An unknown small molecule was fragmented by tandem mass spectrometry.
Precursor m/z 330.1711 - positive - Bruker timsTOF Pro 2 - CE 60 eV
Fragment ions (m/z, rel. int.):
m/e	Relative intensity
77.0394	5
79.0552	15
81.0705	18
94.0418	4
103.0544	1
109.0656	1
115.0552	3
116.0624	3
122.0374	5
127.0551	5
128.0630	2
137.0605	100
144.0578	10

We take [M+H]+, so the intact neutral weighs 330.1711 - 1.0073 = 329.1638 Da.
Even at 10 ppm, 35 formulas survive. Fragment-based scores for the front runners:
C12H23N7O2S +1.3 ppm, 97%
C19H23NO4 +3.4 ppm, 100%
C13H24N5O3P +6.5 ppm, 97%
C14H21F2N5O2 -7.6 ppm, 97%
Since C19H23NO4 explains more fragment intensity than any rival, it was chosen (+3.4 ppm, RDBE 9).
Top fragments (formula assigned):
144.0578 C10H8O+, loss of C9H16NO3
137.0605 C8H9O2+, loss of C11H15NO2
127.0551 C10H7+, loss of C9H17NO4
122.0374 C7H6O2+, loss of C12H18NO2
81.0705 C6H9+, loss of C13H15NO4
79.0552 C6H7+, loss of C13H17NO4
77.0394 C6H5+, loss of C13H19NO4; phenyl
ID: OC1CC(c2cccc(OC)c2)N(C(=O)c2cc(C)c(CC)o2)C1  FORMULA: C19H23NO4
